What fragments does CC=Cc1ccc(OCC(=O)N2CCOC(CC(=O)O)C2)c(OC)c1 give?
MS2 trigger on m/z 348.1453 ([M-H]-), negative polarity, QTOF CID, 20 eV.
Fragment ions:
126.056:2[C6H8NO2-] 144.067:3[C6H10NO3-] 148.053:12[C9H8O2-] 163.076:73[C10H11O2-] 189.056:3[C11H9O3-] 221.082:97[C12H13O4-] 348.145:100[C18H22NO6-]
CCS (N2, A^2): 182.7
